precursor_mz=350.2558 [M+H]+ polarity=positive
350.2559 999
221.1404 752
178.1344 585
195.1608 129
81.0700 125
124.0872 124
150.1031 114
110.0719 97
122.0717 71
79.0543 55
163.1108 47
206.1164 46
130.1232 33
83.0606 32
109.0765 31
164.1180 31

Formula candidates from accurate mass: C18H31N5O2 (+2.1 ppm), C18H39NOS2 (+3.5 ppm), C17H35NO6 (+6.0 ppm), C13H29F2N9 (-8.2 ppm), C23H31N3 (-9.4 ppm); 12 CHNOPSFCl formulas within 10 ppm. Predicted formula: C18H31N5O2. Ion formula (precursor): C18H32N5O2+. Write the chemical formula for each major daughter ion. 221.1404 C11H17N4O+; 195.1608 C10H19N4+; 178.1344 C10H16N3+. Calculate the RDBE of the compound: 6. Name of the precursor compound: 1-[1-(1,3-dimethyl-1H-pyrazol-5-yl)piperidin-3-yl]-3-{[1-(methoxymethyl)cyclobutyl]methyl}urea. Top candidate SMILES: COCC1(CNC(=O)NC2CCCN(c3cc(C)nn3C)C2)CCC1. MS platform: Bruker timsTOF Pro 2. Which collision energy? 20/40/60 eV combined. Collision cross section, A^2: 185.2.
